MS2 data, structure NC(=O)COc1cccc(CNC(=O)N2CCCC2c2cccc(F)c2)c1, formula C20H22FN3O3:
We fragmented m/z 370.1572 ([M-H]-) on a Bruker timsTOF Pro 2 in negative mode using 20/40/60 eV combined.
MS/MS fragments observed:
intense [30-100%]: [370.159]
moderate [5-30%]: [95.030	119.061	147.056	148.040	205.062	292.145	312.152	313.140]
faint [0-5%]: [120.045	312.170]
Ion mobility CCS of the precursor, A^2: 186.0
